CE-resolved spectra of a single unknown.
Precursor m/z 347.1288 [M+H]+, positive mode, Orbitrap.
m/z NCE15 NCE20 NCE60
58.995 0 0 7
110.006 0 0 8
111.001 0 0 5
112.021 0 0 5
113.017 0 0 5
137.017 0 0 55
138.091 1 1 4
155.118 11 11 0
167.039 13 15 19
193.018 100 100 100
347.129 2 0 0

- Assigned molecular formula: C15H18N6O2S
- Compound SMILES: O=C1CCC(NC(=O)Nc2cn[nH]c2-c2nccs2)C2(CCC2)N1
